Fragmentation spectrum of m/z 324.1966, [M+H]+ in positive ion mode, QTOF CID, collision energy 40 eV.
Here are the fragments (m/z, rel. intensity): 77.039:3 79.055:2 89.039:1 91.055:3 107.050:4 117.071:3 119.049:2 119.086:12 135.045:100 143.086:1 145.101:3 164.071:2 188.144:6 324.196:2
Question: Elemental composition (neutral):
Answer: C21H25NO2
Question: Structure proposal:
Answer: CCc1ccc(C2CCCN(Cc3cccc(C(=O)O)c3)C2)cc1
Question: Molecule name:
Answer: 3-{[3-(4-ethylphenyl)piperidin-1-yl]methyl}benzoic acid
